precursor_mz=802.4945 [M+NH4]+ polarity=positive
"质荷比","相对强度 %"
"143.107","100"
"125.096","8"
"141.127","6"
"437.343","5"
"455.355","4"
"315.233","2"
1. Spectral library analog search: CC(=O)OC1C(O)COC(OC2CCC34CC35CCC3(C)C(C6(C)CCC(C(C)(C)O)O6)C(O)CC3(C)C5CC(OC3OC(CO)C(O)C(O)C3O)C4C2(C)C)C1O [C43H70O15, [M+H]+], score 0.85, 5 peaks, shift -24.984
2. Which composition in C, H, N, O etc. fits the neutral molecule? C41H68O14
3. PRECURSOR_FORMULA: C41H72NO14+
4. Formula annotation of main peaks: 437.343 C30H45O2+, 143.107 C8H15O2+, 141.127 C9H17O+, 125.096 C8H13O+
5. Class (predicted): Steroidal glycosides
6. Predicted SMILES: CC(C)(O)C1CCC(C)(C2C(O)CC3(C)C4CC(O)C5C(C)(C)C(OC6OCC(O)C(O)C6OC6OC(CO)C(O)C(O)C6O)CCC56CC46CCC23C)O1
7. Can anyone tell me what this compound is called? Astragaloside III
8. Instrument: Orbitrap ID-X
9. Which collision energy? NCE 15
